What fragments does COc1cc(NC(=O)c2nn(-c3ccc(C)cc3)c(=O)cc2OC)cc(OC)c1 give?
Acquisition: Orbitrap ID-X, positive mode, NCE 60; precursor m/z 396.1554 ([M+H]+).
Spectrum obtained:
<p m="119.0600" h="1.00"/>
<p m="91.0539" h="0.66"/>
<p m="109.0644" h="0.58"/>
<p m="65.0383" h="0.07"/>
<p m="155.0700" h="0.04"/>
<p m="122.0359" h="0.04"/>
<p m="180.0651" h="0.03"/>
<p m="106.0648" h="0.03"/>
